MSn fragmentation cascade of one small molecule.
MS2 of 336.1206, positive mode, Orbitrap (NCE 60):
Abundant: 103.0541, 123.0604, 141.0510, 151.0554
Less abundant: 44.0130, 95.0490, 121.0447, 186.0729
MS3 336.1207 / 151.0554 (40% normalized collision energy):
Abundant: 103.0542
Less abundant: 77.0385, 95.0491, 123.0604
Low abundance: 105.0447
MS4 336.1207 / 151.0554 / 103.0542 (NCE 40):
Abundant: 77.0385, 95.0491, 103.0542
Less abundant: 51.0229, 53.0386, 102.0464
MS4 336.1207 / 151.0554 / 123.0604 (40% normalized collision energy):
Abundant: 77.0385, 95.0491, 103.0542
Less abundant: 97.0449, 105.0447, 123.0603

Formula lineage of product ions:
C18H17F3NO2+, minus C9H9F2NO gives C9H8FO+, minus CHFO gives C8H7+
C18H17F3NO2+, minus C9H9F2NO gives C9H8FO+, minus CO gives C8H8F+
Q: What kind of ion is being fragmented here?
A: [M+H]+
Q: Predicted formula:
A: C18H16F3NO2
Q: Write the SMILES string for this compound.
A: CC(C(=O)NC1CCOc2c(F)cccc21)c1c(F)cccc1F
